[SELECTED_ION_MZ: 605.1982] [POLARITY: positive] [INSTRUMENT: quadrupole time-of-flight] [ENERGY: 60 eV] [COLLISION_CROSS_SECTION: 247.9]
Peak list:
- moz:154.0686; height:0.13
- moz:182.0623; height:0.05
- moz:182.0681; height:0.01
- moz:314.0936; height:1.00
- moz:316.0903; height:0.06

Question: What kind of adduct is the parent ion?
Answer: [2M+Na]+
Question: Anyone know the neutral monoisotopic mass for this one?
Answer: 291.1041
Question: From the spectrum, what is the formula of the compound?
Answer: C14H17N3O2S
Question: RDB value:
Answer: 8
Question: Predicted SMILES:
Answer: CC1CCc2c(sc(=O)n2Cc2noc(C3CC3)n2)C1
